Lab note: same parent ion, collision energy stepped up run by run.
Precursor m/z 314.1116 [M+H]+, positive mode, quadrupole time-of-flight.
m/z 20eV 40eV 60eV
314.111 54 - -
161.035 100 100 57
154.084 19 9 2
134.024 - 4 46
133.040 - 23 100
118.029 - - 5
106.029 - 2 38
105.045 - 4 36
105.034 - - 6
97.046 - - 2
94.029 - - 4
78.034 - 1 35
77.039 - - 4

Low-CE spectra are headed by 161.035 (C8H5N2O2+); high-CE spectra are headed by 133.040 (C7H5N2O+).
Formula: C14H14F3N3O2
Smiles: CC1(CC(F)(F)F)CN(C(=O)c2c[nH]nc2-c2ccoc2)C1
